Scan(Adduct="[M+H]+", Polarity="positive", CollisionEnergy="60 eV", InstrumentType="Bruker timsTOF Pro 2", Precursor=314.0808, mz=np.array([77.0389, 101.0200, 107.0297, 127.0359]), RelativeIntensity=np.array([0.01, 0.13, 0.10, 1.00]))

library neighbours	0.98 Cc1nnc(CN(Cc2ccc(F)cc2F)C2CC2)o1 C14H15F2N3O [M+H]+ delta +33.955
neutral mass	313.0726
formula	C15H11F4NO2
precursor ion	C15H12F4NO2+
fragments	127.0359 C7H5F2+, 107.0297 C7H4F+
groups	amide; benzene ring; aryl fluoride
smiles	c1cccc(C(=O)NCc2ccc(F)cc2F)c1OC(F)F
